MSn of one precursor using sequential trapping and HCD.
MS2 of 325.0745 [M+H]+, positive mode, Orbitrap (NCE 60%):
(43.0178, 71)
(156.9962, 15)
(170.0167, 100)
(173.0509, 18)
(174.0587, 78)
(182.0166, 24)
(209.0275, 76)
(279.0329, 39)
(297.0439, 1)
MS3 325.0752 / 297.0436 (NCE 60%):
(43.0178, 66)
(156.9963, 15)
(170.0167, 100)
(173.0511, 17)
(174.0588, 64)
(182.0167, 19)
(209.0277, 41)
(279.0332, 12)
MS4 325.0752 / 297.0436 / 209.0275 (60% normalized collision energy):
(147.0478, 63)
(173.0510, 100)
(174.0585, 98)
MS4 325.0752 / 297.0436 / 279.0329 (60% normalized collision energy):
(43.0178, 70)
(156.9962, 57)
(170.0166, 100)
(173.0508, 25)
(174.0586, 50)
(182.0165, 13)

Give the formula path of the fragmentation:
C15H15ClFN2O3+, minus C2H4 gives C13H11ClFN2O3+, minus C3H4O3 gives C10H7ClFN2+
C15H15ClFN2O3+, minus C2H4 gives C13H11ClFN2O3+, minus H2O gives C13H9ClFN2O2+
FORMULA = C15H14ClFN2O3
SMILES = CCOC(=O)c1nn(-c2ccc(F)cc2Cl)c(C)c1C(C)=O
